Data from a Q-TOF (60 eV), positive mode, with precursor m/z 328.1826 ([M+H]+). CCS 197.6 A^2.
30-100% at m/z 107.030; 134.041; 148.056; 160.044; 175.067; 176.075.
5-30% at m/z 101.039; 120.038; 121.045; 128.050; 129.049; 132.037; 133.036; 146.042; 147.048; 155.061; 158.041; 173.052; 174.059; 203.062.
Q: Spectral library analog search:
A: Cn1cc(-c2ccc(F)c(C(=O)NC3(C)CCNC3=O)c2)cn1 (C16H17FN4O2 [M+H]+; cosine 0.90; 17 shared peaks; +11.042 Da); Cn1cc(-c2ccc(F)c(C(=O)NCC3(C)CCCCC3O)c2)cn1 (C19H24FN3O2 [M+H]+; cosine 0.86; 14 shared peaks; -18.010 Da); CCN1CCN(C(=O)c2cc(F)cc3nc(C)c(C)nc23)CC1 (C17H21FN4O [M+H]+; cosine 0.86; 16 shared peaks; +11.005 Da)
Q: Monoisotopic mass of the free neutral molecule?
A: 327.1747
Q: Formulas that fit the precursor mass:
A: C16H23F2N3O2 (-1.6 ppm), C19H22FN3O (+1.9 ppm), C11H29N5O2S2 (-2.9 ppm), C9H23F2N9S (-3.7 ppm); 29 CHNOPSFCl formulas within 10 ppm
Q: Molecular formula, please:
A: C19H22FN3O
Q: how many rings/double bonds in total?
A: 10
Q: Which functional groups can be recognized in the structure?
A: amide; benzene ring; pyrazole; aryl fluoride
Q: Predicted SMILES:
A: Cn1cc(-c2ccc(F)c(C(=O)NC3CC3C3CCCC3)c2)cn1
